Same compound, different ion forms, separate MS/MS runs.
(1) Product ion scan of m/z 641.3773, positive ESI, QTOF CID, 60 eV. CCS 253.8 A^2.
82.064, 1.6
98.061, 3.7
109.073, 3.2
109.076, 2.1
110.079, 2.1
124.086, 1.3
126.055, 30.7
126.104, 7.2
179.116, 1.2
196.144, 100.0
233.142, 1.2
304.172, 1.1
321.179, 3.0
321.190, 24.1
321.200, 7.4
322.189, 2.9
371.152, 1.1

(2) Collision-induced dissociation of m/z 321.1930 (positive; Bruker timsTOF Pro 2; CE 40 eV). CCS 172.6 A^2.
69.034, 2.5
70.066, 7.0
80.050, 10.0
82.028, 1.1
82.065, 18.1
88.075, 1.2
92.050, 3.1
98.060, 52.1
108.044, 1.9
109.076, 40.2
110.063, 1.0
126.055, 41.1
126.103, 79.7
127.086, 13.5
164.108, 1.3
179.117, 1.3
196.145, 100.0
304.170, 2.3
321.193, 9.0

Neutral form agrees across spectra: 320.1850 from 641.3773 as [2M+H]+, 320.1857 from 321.1930 as [M+H]+.
{"formula": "C16H24N4O3", "fragments": "from the [M+H]+ precursor, 196.145 C10H18N3O+, 126.103 C6H12N3+, 126.055 C6H8NO2+, 109.076 C6H9N2+, 98.060 C5H8NO+", "name": "4-{4-[5-(propan-2-yl)-1,2,4-oxadiazol-3-yl]piperidine-1-carbonyl}piperidin-2-one", "smiles": "O=C(C1CCNC(=O)C1)N1CCC(c2noc(C(C)C)n2)CC1"}
